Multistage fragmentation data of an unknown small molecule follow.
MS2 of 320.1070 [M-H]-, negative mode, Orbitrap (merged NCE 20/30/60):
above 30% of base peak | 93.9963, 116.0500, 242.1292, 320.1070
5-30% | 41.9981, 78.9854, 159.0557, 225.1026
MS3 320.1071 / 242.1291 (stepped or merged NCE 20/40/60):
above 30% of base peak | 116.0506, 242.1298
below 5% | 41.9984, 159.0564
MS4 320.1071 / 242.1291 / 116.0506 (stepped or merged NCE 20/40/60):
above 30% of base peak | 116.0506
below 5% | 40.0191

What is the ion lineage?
C15H18N3O3S-, minus CH2O2S gives C14H16N3O-, minus C6H10N2O gives C8H6N-
formula	C15H19N3O3S
smiles	CS(=O)(=O)N1CCCC(NC(=O)c2cc3ccccc3[nH]2)C1
name	N-(1-methanesulfonylpiperidin-3-yl)-1H-indole-2-carboxamide
